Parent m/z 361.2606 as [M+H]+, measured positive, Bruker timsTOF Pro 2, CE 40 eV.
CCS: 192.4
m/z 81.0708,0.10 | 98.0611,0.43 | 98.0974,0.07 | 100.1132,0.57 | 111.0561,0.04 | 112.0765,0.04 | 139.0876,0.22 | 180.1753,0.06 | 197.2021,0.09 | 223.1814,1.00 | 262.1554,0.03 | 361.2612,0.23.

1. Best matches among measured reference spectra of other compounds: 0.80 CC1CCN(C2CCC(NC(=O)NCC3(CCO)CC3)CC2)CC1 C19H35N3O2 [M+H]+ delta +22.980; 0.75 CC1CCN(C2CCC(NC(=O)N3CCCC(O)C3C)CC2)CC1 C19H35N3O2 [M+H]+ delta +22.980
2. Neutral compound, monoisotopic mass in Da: 360.2525
3. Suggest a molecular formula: C20H32N4O2
4. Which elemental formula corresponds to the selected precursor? C20H33N4O2+
5. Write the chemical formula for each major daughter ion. 223.1814 C13H23N2O+, 197.2021 C12H25N2+, 180.1753 C12H22N+, 139.0876 C7H11N2O+, 100.1132 C6H14N+, 98.0974 C6H12N+, 98.0611 C5H8NO+, 81.0708 C6H9+
6. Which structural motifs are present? tertiary amine; urea; piperidine
7. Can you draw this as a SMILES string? Cc1noc(C2CC2)c1NC(=O)NC1CCC(N2CCC(C)CC2)CC1
